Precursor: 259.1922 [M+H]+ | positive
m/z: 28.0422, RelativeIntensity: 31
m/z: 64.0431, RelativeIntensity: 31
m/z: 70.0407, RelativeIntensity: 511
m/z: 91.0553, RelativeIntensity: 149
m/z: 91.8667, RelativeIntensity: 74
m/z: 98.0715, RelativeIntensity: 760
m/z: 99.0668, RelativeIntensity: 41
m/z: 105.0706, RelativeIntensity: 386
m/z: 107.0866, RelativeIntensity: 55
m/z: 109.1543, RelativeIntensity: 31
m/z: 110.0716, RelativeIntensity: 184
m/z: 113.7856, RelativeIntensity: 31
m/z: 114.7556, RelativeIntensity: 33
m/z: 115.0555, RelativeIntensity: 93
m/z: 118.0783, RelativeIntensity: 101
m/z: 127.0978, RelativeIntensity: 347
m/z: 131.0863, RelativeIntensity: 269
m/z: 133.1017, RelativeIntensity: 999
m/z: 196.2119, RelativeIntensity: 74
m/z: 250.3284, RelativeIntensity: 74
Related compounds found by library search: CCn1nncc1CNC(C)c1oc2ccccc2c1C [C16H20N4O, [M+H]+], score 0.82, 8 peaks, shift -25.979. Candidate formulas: C15H22N4 (+1.8 ppm), C12H23FN4O (-2.6 ppm), C14H27ClN2 (-5.2 ppm), C14H26O4 (+7.0 ppm). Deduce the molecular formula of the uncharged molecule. C15H22N4. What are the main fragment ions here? 133.1017 C10H13+, 131.0863 C10H11+, 127.0978 C5H11N4+, 110.0716 C5H8N3+, 105.0706 C8H9+, 98.0715 C4H8N3+, 91.0553 C7H7+, 70.0407 C2H4N3+. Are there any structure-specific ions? 91.0553 = benzyl/tropylium. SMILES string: CCn1cnnc1CNC(C)c1ccc(C)c(C)c1. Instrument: Bruker timsTOF Pro 2. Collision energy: 40 eV. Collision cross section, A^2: 236.4.
